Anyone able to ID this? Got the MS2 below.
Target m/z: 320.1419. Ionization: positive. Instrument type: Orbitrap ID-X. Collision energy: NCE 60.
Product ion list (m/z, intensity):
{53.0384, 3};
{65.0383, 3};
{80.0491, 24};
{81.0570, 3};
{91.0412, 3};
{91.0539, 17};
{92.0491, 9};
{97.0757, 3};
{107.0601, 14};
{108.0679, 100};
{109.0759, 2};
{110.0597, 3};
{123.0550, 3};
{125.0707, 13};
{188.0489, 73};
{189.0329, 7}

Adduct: [M+H]+
Neutral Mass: 319.1354
Precursor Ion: C16H22N3O2S+
Fragments: 188.0489 C6H10N3O2S+, 108.0679 C6H8N2+, 91.0539 C7H7+
Diagnostic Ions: 91.0539 = benzyl/tropylium
Formula: C16H21N3O2S
Rdbe: 8
Groups: aniline nitrogen; sulfonamide; benzene ring; pyridine
Smiles: Cc1cc(S(=O)(=O)NC(C)CCc2ccccc2)cnc1N
